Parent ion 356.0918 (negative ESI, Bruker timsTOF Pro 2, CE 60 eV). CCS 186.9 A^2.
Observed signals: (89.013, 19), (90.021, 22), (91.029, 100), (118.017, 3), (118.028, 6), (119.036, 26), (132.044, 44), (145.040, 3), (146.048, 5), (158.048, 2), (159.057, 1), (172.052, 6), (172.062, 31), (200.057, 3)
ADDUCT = [M-H]-
FORMULA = C17H16ClN5O2
SMILES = n1n[nH]c2ccc(C(=O)NC3(Cc4ccc(Cl)cc4)CCOC3)nc12
